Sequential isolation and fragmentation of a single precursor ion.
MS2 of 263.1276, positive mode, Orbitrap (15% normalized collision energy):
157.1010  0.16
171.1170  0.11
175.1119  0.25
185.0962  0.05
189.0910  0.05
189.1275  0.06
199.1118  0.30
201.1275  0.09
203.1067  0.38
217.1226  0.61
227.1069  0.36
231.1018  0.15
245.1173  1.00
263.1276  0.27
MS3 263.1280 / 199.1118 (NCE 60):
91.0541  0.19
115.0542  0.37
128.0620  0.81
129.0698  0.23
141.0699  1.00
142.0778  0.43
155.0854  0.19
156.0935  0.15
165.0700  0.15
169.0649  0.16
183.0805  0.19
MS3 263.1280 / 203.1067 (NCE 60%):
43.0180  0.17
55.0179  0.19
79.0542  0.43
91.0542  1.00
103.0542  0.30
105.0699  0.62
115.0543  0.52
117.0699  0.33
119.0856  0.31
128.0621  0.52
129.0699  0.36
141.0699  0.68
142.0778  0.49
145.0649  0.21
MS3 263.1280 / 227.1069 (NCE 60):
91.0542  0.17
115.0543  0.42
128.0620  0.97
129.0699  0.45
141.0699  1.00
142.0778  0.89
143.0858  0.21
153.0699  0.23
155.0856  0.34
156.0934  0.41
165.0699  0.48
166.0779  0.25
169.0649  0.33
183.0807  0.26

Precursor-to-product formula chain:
C15H19O4+, minus CH4O3 gives C14H15O+
C15H19O4+, minus C2H4O2 gives C13H15O2+
C15H19O4+, minus H4O2 gives C15H15O2+
adduct: [M+H]+
formula: C15H18O4
class: Terpene lactones
np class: Terpenoids; Sesquiterpenoids
smiles: C=C1C(=O)OC2C1CCC(C)=C1CCC(=O)OC12C
name: Psilostachyin B
